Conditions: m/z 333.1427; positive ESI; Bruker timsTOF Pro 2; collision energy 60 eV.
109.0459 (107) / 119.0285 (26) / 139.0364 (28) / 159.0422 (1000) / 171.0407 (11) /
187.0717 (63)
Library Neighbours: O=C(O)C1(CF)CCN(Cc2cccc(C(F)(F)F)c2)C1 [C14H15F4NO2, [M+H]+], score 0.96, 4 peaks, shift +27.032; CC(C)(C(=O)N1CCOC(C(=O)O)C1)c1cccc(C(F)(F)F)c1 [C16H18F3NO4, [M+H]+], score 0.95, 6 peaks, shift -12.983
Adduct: [M+H]+
Formula: C15H19F3N2O3
Smiles: CC(C)(C(=O)NCC(=O)NCCO)c1cccc(C(F)(F)F)c1
